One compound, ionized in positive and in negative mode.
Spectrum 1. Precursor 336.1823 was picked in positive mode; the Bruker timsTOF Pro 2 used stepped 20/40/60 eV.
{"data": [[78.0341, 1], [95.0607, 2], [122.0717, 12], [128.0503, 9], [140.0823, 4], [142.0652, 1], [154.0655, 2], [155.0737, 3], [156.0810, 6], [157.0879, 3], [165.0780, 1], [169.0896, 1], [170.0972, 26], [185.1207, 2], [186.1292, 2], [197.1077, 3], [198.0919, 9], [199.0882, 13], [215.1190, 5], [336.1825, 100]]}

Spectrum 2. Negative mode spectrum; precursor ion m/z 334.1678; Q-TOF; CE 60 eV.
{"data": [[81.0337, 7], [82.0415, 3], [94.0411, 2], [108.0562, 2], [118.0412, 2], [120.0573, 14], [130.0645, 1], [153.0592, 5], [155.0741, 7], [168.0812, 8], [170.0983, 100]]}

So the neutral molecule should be 335.1750 from 336.1823 as [M+H]+; 335.1751 from 334.1678 as [M-H]-.
1. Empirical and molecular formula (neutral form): C19H21N5O
2. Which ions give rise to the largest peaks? from the [M+H]+ precursor, 199.0882 C12H11N2O+; 198.0919 C13H12NO+; 170.0972 C12H12N+; 128.0503 C9H6N+; 122.0717 C6H8N3+
3. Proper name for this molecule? 2-(propan-2-yl)-N-{5H,6H,7H,8H-[1,2,4]triazolo[1,5-a]pyridin-6-yl}quinoline-4-carboxamide
4. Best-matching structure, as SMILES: CC(C)c1cc(C(=O)NC2CCc3ncnn3C2)c2ccccc2n1
